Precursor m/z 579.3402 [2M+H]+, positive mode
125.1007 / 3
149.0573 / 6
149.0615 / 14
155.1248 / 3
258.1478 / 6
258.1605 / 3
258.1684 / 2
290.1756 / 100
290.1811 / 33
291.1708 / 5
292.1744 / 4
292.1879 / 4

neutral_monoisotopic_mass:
289.1678
What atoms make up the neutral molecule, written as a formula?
C17H23NO3
Top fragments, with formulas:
290.1756 C17H24NO3+; 258.1478 C16H20NO2+; 149.0615 C9H9O2+
In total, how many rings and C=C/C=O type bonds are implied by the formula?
7
Top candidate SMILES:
COC(=O)c1ccc(CNC(=O)CC2CCCCC2)cc1
Instrument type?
Bruker timsTOF Pro 2
Which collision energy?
40 eV
CCS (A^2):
245.6
